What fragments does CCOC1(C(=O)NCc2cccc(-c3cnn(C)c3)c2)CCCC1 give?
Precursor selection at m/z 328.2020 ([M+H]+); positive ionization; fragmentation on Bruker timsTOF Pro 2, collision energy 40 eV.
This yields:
85.066,0.03 [C5H9O+] | 103.055,0.03 [C8H7+] | 130.066,0.07 | 144.081,0.10 [C10H10N+] | 155.061,0.03 [C10H7N2+] | 156.069,0.04 [C10H8N2+] | 158.084,0.03 [C10H10N2+] | 171.093,1.00 [C11H11N2+] | 198.103,0.33 [C12H12N3+] | 214.099,0.04 [C12H12N3O+] | 254.166,0.13 [C16H20N3+] | 282.161,0.03 [C17H20N3O+] | 328.203,0.02 [C19H26N3O2+]
